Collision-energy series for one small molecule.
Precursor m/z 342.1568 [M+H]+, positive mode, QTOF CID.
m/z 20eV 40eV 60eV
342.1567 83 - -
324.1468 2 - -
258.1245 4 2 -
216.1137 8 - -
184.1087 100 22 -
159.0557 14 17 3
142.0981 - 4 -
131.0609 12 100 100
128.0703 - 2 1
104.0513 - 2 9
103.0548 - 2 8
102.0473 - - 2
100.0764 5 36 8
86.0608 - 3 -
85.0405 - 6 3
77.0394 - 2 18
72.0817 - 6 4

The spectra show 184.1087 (C8H14N3O2+) as the strongest signal at low energy, with 131.0609 (C8H7N2+) taking its place at high energy.
Fragment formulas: 184.1087 C8H14N3O2+, 159.0557 C9H7N2O+, 131.0609 C8H7N2+, 100.0764 C5H10NO+, 77.0394 C6H5+
Elemental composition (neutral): C17H19N5O3
Proposed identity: 2-(1H-indazol-6-yl)-1-[(2R,6R)-2-methyl-6-(5-methyl-1,3,4-oxadiazol-2-yl)morpholin-4-yl]ethan-1-one
Tentative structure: Cc1nnc(C2CN(C(=O)Cc3ccc4cn[nH]c4c3)CC(C)O2)o1
